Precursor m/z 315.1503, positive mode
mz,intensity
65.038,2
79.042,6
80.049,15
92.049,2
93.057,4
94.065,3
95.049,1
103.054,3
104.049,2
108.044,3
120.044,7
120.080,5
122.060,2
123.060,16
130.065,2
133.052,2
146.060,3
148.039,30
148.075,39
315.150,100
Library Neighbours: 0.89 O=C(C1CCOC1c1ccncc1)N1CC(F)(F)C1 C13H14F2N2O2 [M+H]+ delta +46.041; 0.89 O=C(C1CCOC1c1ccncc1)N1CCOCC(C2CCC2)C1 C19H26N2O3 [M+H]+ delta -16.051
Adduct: [M+H]+
Formula: C18H19FN2O2
Fragments: 148.075 C9H10NO+; 148.039 C8H6NO2+; 123.060 C8H8F+; 120.080 C8H10N+; 120.044 C7H6NO+; 93.057 C6H7N+; 80.049 C5H6N+; 79.042 C5H5N+
Smiles: Cc1ccc(CNC(=O)C2CCOC2c2ccncc2)cc1F
Name: rac-(2R,3R)-N-[(3-fluoro-4-methylphenyl)methyl]-2-(pyridin-4-yl)oxolane-3-carboxamide
Instrument: Orbitrap ID-X, MSn scans merged into one pseudo-MS2
Collision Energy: merged NCE 15/20/40/45/60
